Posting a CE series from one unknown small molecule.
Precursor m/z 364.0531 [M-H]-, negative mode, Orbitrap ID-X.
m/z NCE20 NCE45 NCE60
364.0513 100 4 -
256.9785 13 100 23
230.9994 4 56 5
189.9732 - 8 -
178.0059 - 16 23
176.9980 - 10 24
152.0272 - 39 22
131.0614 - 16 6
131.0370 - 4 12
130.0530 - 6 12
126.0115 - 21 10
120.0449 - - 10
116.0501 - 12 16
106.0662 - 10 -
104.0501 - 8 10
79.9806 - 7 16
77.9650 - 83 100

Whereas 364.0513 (C16H15ClN3O3S-) is the most intense fragment under gentle conditions, 77.9650 (NO2S-) prevails under harsh ones.
Q: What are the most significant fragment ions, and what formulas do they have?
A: 256.9785 C9H6ClN2O3S-; 230.9994 C8H8ClN2O2S-; 152.0272 C8H7ClN-; 131.0614 C8H7N2-; 130.0530 C8H6N2-; 126.0115 C6H5ClN-; 116.0501 C8H6N-; 104.0501 C7H6N-
Q: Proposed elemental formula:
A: C16H16ClN3O3S
Q: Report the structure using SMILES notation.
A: Cc1ccccc1N1C(=O)c2cc(S(N)(=O)=O)c(Cl)cc2NC1C
Q: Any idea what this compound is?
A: BIDD:GT0410
